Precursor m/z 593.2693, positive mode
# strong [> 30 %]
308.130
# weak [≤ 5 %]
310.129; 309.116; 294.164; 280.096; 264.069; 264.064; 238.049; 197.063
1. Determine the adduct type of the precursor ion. [2M+Na]+
2. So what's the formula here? C14H23NO3S
3. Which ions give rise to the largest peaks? 308.130 C14H23NNaO3S+
4. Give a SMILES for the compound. S(=O)(=O)(NCC)c1cc(C(C)C)c(C)cc1OCC
5. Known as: 2-ethoxy-N-ethyl-4-methyl-5-(propan-2-yl)benzene-1-sulfonamide
6. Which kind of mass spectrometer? Bruker timsTOF Pro 2
7. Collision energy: 60 eV
8. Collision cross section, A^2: 248.8
